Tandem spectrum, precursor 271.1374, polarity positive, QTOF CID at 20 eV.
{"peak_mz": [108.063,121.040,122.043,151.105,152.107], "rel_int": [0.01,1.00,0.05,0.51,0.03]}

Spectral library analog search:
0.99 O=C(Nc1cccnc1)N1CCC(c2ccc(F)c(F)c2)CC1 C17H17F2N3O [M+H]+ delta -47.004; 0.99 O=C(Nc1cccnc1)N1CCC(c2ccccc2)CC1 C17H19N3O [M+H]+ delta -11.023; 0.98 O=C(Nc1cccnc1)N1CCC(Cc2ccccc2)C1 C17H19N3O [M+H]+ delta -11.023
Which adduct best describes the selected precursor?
[M+H]+
What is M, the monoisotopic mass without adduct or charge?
270.1292
Composition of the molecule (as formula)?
C12H16F2N4O
Best-matching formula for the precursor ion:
C12H17F2N4O+
Contained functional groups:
tertiary amine; urea; pyridine; piperazine
What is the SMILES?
O=C(Nc1cccnc1)N1CCN(CC(F)F)CC1
